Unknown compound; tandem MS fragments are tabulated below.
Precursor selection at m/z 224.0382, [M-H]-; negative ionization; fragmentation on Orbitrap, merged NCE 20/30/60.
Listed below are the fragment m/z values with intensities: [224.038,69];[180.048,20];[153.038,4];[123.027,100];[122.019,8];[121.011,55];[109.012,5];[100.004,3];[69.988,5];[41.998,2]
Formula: C10H11NO3S
Smiles: C(=O)(O)CNC(=O)c1cc2c(s1)CCC2
